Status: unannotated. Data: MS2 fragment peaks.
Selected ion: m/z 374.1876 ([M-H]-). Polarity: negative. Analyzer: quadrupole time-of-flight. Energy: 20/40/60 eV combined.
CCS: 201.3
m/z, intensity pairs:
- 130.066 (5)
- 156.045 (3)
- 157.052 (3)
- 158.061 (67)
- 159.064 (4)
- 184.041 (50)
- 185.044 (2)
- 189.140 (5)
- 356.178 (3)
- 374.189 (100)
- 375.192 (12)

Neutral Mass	375.1947
Precursor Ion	C23H24N3O2-
Fragments	356.178 C23H22N3O-; 189.140 C12H17N2-; 184.041 C11H6NO2-; 158.061 C10H8NO-; 130.066 C9H8N-
Neutral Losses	H2O (water) to 356.178
Formula	C23H25N3O2
Rdbe	13
Groups	amide; aniline nitrogen; benzene ring; pyridine
Smiles	C1CCCCCN1c1cccc(NC(=O)Cc2cc3ccccc3[nH]c2=O)c1
